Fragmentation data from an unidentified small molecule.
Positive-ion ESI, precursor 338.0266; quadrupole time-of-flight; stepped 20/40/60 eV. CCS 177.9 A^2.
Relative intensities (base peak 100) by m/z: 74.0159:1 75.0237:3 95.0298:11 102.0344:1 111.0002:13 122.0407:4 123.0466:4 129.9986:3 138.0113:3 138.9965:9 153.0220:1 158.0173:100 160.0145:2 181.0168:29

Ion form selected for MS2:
[M+H]+
Composition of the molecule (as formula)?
C15H10Cl2FN3O
SMILES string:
c1(-c2nnc(CNc3ccc(F)cc3Cl)o2)cccc(Cl)c1
